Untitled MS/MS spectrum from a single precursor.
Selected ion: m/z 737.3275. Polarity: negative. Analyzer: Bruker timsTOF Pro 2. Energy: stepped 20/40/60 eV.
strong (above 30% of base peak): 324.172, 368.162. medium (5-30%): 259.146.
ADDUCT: [2M-H]-
FORMULA: C20H23N3O4
SMILES: Cc1c(C(=O)O)cnn1-c1ccc(C(=O)N(CC2CCOC2)C2CC2)cc1
